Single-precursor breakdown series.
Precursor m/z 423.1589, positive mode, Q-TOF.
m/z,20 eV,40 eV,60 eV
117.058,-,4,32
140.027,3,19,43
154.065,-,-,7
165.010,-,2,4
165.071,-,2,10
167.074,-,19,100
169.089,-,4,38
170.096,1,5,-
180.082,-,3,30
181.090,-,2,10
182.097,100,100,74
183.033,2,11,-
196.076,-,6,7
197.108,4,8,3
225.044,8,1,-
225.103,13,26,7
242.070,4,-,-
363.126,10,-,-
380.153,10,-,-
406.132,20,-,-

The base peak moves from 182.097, C13H12N+, at the lowest energy to 167.074, C12H9N+, at the highest.
Question: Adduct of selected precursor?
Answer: [M+H]+
Question: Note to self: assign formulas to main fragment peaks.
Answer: 406.132 C23H21ClN3O2+; 380.153 C22H23ClN3O+; 363.126 C22H20ClN2O+; 183.033 C8H8ClN2O+; 182.097 C13H12N+; 180.082 C13H10N+; 169.089 C12H11N+; 167.074 C12H9N+
Question: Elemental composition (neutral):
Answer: C23H23ClN4O2
Question: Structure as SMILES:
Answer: NC(=O)NC(CC(=O)N1CC=C(c2c[nH]c3ccccc23)CC1)c1ccccc1Cl
